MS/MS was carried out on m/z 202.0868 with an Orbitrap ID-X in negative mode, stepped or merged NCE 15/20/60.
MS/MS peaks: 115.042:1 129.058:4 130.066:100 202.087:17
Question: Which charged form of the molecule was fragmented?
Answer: [M-H]-
Question: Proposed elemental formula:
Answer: C12H13NO2
Question: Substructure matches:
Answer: carboxylic acid; benzene ring; indole
Question: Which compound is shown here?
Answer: 3-(5-methyl-1H-indol-1-yl)propanoic acid
Question: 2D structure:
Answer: C(Cn1ccc2cc(C)ccc21)C(=O)O
